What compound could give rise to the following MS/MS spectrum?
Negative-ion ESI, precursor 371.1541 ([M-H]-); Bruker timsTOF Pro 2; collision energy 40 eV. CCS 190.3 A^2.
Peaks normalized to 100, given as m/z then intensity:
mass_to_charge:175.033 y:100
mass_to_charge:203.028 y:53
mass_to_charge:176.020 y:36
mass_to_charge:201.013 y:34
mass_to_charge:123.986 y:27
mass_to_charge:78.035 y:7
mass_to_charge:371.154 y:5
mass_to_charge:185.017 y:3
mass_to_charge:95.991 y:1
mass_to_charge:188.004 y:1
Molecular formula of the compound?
C19H24N4O2S
Double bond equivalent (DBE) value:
10
2D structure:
CC(C)N1CCC(NC(=O)c2sccc2NC(=O)c2ccncc2)CC1
Compound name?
N-(2-{[1-(propan-2-yl)piperidin-4-yl]carbamoyl}thiophen-3-yl)pyridine-4-carboxamide
